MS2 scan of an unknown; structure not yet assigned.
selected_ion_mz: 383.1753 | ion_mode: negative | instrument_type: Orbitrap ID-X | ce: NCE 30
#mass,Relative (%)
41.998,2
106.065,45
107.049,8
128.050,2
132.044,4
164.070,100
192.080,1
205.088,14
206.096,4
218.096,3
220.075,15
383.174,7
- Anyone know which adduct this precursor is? [M-H]-
- Elemental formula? C25H24N2O2
- Top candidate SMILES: Cc1ccc(OCC(=O)NCC(c2ccccc2)c2c[nH]c3ccccc23)cc1
